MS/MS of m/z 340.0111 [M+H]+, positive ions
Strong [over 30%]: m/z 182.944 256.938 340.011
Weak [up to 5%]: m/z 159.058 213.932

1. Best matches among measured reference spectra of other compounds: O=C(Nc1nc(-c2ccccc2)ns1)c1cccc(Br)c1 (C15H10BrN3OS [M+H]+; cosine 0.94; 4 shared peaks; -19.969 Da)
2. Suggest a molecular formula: C13H14BrN3OS
3. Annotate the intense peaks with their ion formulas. 182.944 C7H4BrO+
4. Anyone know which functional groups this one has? amide; benzene ring; aryl bromide
5. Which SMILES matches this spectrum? CC(C)(C)c1nsc(NC(=O)c2ccccc2Br)n1
6. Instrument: Orbitrap ID-X
7. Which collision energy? 20% (normalized)
